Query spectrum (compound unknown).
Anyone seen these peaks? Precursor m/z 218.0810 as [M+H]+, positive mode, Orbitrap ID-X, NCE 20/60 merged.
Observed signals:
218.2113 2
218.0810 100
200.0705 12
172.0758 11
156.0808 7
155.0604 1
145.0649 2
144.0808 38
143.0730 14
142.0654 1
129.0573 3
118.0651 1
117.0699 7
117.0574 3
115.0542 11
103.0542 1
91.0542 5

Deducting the [M+H]+ adduct from the precursor gives 218.0810 - 1.0073 = 217.0737 Da.
Note: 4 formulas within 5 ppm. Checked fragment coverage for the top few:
C10H13F2NS +0.2 ppm, 15%
C12H11NO3 -0.8 ppm, 99%
C7H12ClN5O +3.2 ppm, 5%
C6H12N5O2P +4.0 ppm, 74%
Flag: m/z 172.0758 has no C6H12N5O2P-derived formula; C12H11NO3 gives C11H10NO+.
Top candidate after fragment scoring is C12H11NO3 at -0.8 ppm with RDBE 8.
Interpreting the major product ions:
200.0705 C12H10NO2+, loss of water (H2O)
172.0758 C11H10NO+, loss of formic acid (or H2O + CO) (CH2O2)
156.0808 C11H10N+, loss of CH2O3
144.0808 C10H10N+, loss of C2H2O3
143.0730 C10H9N+, loss of C2H3O3
Substructures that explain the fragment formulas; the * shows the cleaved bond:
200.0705 *C(=O)c1c[nH]c2c(C)cc(C)cc2c1=O
172.0758 *c1c[nH]c2c(C)cc(C)cc2c1=O
The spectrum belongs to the C12H11NO3 compound c1(C)cc(C)cc2c(=O)c(C(=O)O)c[nH]c12.
Remember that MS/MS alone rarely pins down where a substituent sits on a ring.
